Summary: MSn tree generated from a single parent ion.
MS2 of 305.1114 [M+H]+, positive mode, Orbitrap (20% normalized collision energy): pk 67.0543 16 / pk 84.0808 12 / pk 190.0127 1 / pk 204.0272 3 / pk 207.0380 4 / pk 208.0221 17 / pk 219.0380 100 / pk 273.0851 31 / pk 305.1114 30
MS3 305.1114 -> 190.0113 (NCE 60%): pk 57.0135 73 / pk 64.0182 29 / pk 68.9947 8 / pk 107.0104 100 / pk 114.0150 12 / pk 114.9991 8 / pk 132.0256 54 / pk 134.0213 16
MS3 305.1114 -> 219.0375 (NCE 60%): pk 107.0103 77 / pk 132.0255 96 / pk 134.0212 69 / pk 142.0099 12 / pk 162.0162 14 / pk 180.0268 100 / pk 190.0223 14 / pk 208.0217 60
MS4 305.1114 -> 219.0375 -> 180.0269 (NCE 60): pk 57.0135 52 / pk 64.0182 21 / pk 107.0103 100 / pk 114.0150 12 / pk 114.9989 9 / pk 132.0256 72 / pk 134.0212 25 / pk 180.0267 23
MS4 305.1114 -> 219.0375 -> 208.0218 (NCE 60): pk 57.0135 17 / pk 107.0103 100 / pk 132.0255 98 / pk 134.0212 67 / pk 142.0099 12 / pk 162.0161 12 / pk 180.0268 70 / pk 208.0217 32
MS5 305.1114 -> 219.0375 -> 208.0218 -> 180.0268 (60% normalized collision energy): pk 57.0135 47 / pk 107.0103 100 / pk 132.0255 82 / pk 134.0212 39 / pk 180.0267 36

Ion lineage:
C13H16F3N2O3+ -(C6H13NO)-> C7H3F3NO2+
C13H16F3N2O3+ -(C5H10O)-> C8H6F3N2O2+ -(C2HN)-> C6H5F3NO2+
formula: C13H15F3N2O3
smiles: COC1CCN(C(=O)c2cc(C(F)(F)F)c[nH]c2=O)CC1
